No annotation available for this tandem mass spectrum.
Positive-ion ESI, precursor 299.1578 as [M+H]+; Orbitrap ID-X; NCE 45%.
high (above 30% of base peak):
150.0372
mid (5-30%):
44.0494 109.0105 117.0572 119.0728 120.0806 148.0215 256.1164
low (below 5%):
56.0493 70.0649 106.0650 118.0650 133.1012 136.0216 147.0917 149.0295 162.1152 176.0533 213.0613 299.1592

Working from [M+H]+: M = 299.1578 - 1.0073 = 298.1505 Da.
Candidate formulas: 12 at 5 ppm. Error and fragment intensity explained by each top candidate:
C18H22N2S +0.5 ppm, 100%
C10H18N8O3 +1.1 ppm, 88%
C15H23FN2OS -3.3 ppm, 100%
C15H20F2N2O2 +4.2 ppm, 31%
Coverage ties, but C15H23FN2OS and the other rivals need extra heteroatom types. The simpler C18H22N2S is right (+0.5 ppm; RDBE 9).
Breaking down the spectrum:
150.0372 C8H8NS+, loss of C10H15N
120.0806 C8H10N+, loss of C10H13NS
117.0572 C8H7N+, loss of C10H16NS
109.0105 C6H5S+, loss of C12H18N2
44.0494 C2H6N+, loss of C16H17NS
Interpreted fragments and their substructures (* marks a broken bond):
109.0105 *Sc1ccccc1*
What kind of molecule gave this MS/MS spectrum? Organoheterocyclic compounds > Diazinanes > Piperazines
On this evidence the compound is Vortioxetine (C18H22N2S), SMILES Cc1ccc(Sc2ccccc2N2CCNCC2)c(C)c1.
